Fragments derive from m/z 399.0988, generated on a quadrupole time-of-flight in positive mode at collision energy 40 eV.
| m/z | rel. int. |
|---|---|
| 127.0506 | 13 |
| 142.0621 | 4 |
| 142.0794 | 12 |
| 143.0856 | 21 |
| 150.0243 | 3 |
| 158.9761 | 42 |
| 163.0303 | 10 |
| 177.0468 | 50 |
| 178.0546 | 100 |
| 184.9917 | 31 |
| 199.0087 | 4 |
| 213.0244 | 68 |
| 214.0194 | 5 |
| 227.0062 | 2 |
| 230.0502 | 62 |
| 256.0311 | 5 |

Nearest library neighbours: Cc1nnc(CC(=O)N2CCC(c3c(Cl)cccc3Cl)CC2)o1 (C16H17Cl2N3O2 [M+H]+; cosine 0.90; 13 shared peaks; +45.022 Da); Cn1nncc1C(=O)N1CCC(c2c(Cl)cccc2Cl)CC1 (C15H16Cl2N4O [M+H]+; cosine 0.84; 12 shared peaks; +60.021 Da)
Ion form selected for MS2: [M+H]+
Candidate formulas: C17H20Cl2N4O3 (+0.7 ppm), C13H16Cl2N10O (+7.4 ppm), C21H13F3N2O3 (+9.3 ppm); 216 CHNOPSFCl formulas within 10 ppm
Give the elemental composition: C17H20Cl2N4O3
Write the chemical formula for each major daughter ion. 230.0502 C11H14Cl2N+, 213.0244 C11H11Cl2+, 178.0546 C11H11Cl+
Index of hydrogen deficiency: 9
Best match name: 4-(2,6-dichlorophenyl)-N-[2-(2,5-dioxoimidazolidin-1-yl)ethyl]piperidine-1-carboxamide
Resolved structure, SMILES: C1(c2c(Cl)cccc2Cl)CCN(C(=O)NCCN2C(=O)CNC2=O)CC1
